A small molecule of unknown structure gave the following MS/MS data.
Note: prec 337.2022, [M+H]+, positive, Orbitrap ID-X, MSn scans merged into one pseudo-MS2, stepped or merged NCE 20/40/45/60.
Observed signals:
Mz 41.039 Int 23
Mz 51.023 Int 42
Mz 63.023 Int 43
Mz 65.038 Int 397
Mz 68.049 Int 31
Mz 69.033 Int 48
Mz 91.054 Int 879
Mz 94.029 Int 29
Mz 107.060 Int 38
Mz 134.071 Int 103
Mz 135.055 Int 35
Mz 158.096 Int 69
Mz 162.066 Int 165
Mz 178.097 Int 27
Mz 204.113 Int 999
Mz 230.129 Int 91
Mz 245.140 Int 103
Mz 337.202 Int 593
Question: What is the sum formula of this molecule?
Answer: C20H24N4O
Question: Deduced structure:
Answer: CC1CC(=O)c2cnc(N3CCN(Cc4ccccc4)CC3)nc2C1
